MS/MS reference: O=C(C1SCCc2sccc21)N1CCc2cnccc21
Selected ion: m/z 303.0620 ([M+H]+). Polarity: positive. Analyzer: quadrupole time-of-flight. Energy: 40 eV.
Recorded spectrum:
peak_mz: [111.0261, 121.0109, 121.0764, 122.0183, 154.9987]
intensity: [29, 168, 567, 89, 999]
ann: ["C6H7S+", "C7H5S+", "C7H9N2+", "C7H6S+", "C7H7S2+"]
CCS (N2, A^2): 170.2
